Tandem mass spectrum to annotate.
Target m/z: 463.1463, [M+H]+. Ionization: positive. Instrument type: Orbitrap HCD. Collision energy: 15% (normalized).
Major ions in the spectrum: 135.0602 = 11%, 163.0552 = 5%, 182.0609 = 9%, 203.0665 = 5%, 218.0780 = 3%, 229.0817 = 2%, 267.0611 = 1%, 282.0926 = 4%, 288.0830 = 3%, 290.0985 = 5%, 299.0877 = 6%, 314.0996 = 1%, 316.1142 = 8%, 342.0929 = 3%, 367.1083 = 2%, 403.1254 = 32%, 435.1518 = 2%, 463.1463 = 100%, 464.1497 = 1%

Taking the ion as [M+H]+, the neutral mass is 463.1463 - 1.0073 = 462.1390 Da.
163 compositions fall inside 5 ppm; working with C26H20F2N2O4 (-0.2 ppm; RDBE 17).
Can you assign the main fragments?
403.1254 C24H17F2N2O2+, loss of C2H4O2
342.0929 C22H13FNO2+, loss of C4H8FNO2
316.1142 C18H16F2NO2+, loss of C8H5NO2
299.0877 C18H13F2O2+, loss of C8H8N2O2
290.0985 C16H14F2NO2+, loss of C10H7NO2
282.0926 C17H13FNO2+, loss of C9H8FNO2
203.0665 C13H9F2+, loss of C13H12N2O4
Identified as COC(=O)C1NC(c2ccc(F)cc2)(c2ccc(F)cc2)C2C(=O)N(c3ccccc3)C(=O)C12 (molecular formula C26H20F2N2O4).
